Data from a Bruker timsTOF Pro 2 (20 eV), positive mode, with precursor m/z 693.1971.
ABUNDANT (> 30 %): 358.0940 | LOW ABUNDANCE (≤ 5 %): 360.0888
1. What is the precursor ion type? [2M+Na]+
2. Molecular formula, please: C16H18ClN3O3
3. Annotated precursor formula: C32H36Cl2N6NaO6+
